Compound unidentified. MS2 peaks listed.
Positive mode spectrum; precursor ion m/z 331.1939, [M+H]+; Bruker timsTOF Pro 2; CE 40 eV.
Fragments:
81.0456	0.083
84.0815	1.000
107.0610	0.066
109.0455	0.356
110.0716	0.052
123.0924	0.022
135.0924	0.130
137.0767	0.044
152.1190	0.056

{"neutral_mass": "330.1856", "precursor_ion": "C18H24FN4O+", "fragments": "110.0716 C5H8N3+, 109.0455 C7H6F+, 84.0815 C5H10N+", "diagnostic_ions": "109.0455 = fluorobenzyl, 84.0815 = tetrahydropyridinium (piperidine type)", "formula": "C18H23FN4O", "rdbe": "9", "smiles": "CC(Cc1ccccc1F)NC(=O)N1CCCCC1c1cn[nH]c1"}
